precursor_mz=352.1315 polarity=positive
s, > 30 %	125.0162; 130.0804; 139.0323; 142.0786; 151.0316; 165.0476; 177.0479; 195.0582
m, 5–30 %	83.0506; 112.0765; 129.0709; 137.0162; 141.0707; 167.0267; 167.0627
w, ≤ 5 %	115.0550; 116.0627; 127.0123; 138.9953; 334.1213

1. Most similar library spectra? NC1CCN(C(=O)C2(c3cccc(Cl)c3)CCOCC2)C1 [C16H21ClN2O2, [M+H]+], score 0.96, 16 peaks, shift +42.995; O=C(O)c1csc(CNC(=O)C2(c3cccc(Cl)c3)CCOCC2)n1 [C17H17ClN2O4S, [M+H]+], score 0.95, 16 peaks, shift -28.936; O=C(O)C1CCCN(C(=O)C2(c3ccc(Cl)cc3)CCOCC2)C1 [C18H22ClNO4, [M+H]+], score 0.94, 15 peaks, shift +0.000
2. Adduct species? [M+H]+
3. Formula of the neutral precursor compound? C18H22ClNO4
4. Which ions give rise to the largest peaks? 195.0582 C11H12ClO+; 177.0479 C11H10Cl+; 165.0476 C10H10Cl+; 151.0316 C9H8Cl+; 142.0786 C11H10+; 139.0323 C8H8Cl+; 130.0804 C10H10+; 125.0162 C7H6Cl+
5. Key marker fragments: 125.0162 = chlorobenzyl
6. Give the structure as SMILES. O=C(O)C1CCN(C(=O)C2(c3cccc(Cl)c3)CCOCC2)CC1
7. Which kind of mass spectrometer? Bruker timsTOF Pro 2
8. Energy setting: 40 eV
9. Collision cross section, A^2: 176.8
